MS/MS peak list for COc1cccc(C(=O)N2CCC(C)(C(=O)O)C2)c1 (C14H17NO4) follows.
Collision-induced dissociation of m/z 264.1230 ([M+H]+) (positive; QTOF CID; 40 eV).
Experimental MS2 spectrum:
ions = [(135.045,100,"C8H7O2+"),(107.050,79,"C7H7O+"),(92.027,18,"C6H4O+"),(79.055,3,"C6H7+"),(77.040,37,"C6H5+")]
CCS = 231.8
